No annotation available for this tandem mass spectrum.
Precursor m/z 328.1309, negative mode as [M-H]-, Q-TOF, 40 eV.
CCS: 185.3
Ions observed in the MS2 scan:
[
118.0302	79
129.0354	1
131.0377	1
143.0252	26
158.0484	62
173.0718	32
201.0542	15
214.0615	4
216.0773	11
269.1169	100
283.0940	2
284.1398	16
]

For [M-H]- the neutral molecule weighs 328.1309 + 1.0073 = 329.1382.
Formula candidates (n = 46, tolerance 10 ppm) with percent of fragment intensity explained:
C10H19N9O2S -0.2 ppm, 96%
C17H19N3O4 +1.9 ppm, 100%
C11H20N7O3P +5.0 ppm, 100%
C10H16FN9O3 +6.6 ppm, 100%
C16H22F2NO2P +7.8 ppm, 96%
Coverage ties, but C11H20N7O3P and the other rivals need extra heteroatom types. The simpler C17H19N3O4 is right (+1.9 ppm; RDBE 10).
My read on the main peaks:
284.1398 C16H18N3O2-, loss of carbon dioxide (CO2)
216.0773 C11H10N3O2-, loss of C6H8O2
214.0615 C11H8N3O2-, loss of C6H10O2
173.0718 C10H9N2O-, loss of C7H9NO3
158.0484 C9H6N2O-, loss of C8H12NO3
118.0302 C7H4NO-, loss of C10H14N2O3
Assign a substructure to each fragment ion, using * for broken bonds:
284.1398 *C1(C)CCN(C(=O)c2cc(-c3ccc(OC)cc3)n[nH]2)C1
216.0773 *N(*)C(=O)c1cc(-c2ccc(OC)cc2)n[nH]1
214.0615 *N(*)C(=O)c1cc(-c2ccc(OC)cc2)n[nH]1
173.0718 *c1cc(-c2ccc(OC)cc2)n[nH]1
Solution: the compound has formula C17H19N3O4 and SMILES COc1ccc(-c2cc(C(=O)N3CCC(C)(C(=O)O)C3)[nH]n2)cc1.
